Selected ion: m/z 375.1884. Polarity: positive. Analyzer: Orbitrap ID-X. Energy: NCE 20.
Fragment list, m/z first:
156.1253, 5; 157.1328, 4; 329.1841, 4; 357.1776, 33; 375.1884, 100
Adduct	[M+H]+
Neutral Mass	374.1817
Precursor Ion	C18H26F3N2O3+
Formula	C18H25F3N2O3
Groups	amide; alcohol; tertiary amine; benzene ring; piperazine; trifluoromethyl
Smiles	c1ccc(C(C)(O)C(=O)N2CCN(CC(C)O)C(C)C2)c(C(F)(F)F)c1
